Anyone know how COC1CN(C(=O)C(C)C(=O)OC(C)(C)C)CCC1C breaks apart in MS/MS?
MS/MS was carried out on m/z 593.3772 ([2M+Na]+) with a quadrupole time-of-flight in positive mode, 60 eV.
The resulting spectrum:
152.1052: 1.00 <C7H15NNaO+> | 208.1312: 0.43 <C10H19NNaO2+> | 252.1207: 0.39 <C11H19NNaO4+>
